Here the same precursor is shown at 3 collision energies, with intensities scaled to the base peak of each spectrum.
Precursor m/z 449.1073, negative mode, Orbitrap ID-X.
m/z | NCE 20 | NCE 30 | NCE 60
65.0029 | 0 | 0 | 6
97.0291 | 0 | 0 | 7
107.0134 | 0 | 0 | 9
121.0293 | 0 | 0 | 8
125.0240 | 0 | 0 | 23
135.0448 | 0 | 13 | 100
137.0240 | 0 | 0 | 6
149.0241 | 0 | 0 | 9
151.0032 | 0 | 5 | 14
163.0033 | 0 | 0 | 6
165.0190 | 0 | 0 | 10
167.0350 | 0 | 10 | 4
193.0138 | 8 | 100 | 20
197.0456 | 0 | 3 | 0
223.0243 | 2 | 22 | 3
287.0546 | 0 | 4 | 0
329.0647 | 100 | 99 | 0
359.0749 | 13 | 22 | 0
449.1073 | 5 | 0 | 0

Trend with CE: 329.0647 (C17H13O7-) dominant early, 135.0448 (C8H7O2-) dominant late.
Adduct: [M-H]-
Fragments: 359.0749 C18H15O8-, 329.0647 C17H13O7-, 223.0243 C10H7O6-, 193.0138 C9H5O5-, 167.0350 C8H7O4-, 165.0190 C8H5O4-, 151.0032 C7H3O4-, 135.0448 C8H7O2-
Formula: C21H22O11
Class: Flavonoids / Flavonoid glycosides
Smiles: c1(O)cc2c(c(O)c1C1OC(CO)C(O)C(O)C1O)C(=O)CC(c1ccc(O)c(O)c1)O2
Name: 2-(3,4-dihydroxyphenyl)-5,7-dihydroxy-6-[3,4,5-trihydroxy-6-(hydroxymethyl)oxan-2-yl]-2,3-dihydrochromen-4-one
